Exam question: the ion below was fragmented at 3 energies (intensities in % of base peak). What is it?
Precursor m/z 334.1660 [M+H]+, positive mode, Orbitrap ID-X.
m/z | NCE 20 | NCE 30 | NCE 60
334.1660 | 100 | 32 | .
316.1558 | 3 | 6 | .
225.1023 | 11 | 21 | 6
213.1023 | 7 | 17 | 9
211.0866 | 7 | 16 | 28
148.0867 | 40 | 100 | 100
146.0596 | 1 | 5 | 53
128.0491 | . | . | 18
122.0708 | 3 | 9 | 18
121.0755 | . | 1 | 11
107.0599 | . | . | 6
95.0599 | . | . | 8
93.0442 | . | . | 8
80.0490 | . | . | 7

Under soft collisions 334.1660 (C19H20N5O+) leads; under hard collisions 148.0867 (C8H10N3+) leads.
{"fragments": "225.1023 C14H13N2O+; 213.1023 C13H13N2O+; 211.0866 C13H11N2O+; 148.0867 C8H10N3+; 128.0491 C9H6N+; 122.0708 C6H8N3+; 121.0755 C7H9N2+", "formula": "C19H19N5O", "smiles": "Cc1ccc(N2CC(N(C)C(=O)c3nccc4ccccc34)C2)nn1"}
